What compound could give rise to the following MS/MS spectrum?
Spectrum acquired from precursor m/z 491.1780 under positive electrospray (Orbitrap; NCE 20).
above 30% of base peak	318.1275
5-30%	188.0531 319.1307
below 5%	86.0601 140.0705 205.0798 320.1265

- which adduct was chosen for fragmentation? [M+H]+
- Annotate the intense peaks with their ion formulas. 318.1275 C16H20N3O2S+, 188.0531 C11H10NS+
- Which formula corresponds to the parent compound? C23H30N4O4S2
- Sum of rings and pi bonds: 11
- Translate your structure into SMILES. C(NC(C)=O)(C(=O)N1CC(O)CC1C(=O)NCc1ccc(-c2scnc2C)cc1)C(C)(C)S
